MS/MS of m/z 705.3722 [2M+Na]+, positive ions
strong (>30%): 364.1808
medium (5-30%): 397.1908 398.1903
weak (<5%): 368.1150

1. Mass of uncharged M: 341.1903
2. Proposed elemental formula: C20H24FN3O
3. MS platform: Bruker timsTOF Pro 2
4. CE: 40 eV
5. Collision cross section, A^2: 254.6
